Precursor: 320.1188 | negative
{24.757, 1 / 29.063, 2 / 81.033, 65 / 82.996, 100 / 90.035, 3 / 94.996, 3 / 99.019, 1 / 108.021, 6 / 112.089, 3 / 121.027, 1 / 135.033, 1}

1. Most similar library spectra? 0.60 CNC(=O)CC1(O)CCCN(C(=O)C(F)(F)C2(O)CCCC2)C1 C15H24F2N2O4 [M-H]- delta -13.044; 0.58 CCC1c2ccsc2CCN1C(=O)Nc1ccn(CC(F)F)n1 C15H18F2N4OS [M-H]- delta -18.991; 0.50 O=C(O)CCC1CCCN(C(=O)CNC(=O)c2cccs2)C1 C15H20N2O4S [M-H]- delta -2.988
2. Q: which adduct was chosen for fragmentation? [M-H]-
3. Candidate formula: C14H19N5O2S
4. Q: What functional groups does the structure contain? amide; tertiary amine; thiophene; pyrazole
5. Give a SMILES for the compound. CN(C)CCn1ccc(NC(=O)CNC(=O)c2cccs2)n1
6. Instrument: Bruker timsTOF Pro 2
7. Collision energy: 60 eV
8. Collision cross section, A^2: 185.4
